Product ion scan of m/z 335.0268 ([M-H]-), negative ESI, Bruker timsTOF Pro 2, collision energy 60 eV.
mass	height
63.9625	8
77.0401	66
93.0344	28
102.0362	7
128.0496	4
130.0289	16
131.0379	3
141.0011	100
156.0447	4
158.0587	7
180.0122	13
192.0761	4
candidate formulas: C22H9O2P (+0.2 ppm), C15H13ClN2O3S (+1.6 ppm), C9H8F3N6O3P (-2.0 ppm), C9H14F2O9S (+4.2 ppm); 120 CHNOPSFCl formulas within 10 ppm
formula: C15H13ClN2O3S
fragments: 180.0122 C8H6NO2S-; 141.0011 C6H5O2S-; 130.0289 C8H4NO-; 77.0401 C6H5-; 63.9625 O2S-
smiles: O=C(NC1CCS(=O)(=O)c2ccccc21)c1ccncc1Cl
name: 3-chloro-N-(1,1-dioxo-3,4-dihydro-2H-1lambda6-benzothiopyran-4-yl)pyridine-4-carboxamide
